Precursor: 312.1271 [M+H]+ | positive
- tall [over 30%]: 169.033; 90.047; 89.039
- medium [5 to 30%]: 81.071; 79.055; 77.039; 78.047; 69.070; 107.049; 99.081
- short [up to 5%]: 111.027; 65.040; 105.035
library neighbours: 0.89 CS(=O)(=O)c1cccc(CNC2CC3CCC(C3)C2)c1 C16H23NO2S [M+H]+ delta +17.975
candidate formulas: C15H21NO4S (+2.2 ppm), C12H20ClF2N3O2 (-4.5 ppm), C16H22FNS2 (+6.6 ppm); 34 CHNOPSFCl formulas within 10 ppm
formula: C15H21NO4S
precursor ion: C15H22NO4S+
fragments: 169.033 C8H9O2S+; 90.047 C7H6+; 89.039 C7H5+; 81.071 C6H9+; 79.055 C6H7+
diagnostic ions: 77.039 = phenyl
rdbe: 6
smiles: CC1(C(=O)NCc2cccc(S(C)(=O)=O)c2)CCOCC1
instrument: Bruker timsTOF Pro 2
collision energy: 60 eV
ccs: 170.9
